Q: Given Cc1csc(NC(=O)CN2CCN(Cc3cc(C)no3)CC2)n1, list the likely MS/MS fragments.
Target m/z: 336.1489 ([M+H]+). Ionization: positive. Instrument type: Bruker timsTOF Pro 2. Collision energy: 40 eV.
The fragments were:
big peaks (over 30%): 98.0843 [C5H10N2+] / 111.0922 [C6H11N2+] / 151.0873 [C8H11N2O+] / 194.1296 [C10H16N3O+] | mid-size peaks (5 to 30%): 70.0652 [C4H8N+] / 96.0450 [C5H6NO+] / 97.0765 [C5H9N2+] / 110.0606 [C6H8NO+]
